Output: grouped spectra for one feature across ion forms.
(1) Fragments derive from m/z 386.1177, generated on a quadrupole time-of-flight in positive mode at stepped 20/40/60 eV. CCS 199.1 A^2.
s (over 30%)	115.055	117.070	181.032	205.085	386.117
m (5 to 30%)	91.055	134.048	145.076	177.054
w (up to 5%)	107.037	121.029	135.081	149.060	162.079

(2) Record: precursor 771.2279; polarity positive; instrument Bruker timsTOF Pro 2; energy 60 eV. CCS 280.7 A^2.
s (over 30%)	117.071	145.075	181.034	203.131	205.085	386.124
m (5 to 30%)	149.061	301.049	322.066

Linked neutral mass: 385.1104 from 386.1177 as [M+H]+; 385.1103 from 771.2279 as [2M+H]+
Formula	C19H19N3O4S
Fragments	from the [M+H]+ precursor, 181.032 C9H9O2S+, 134.048 C7H6N2O+, 117.070 C9H9+, 115.055 C9H7+, 91.055 C7H7+
Smiles	CCOc1ccc(-c2nnc(NS(=O)(=O)c3ccc4c(c3)CCC4)o2)cc1
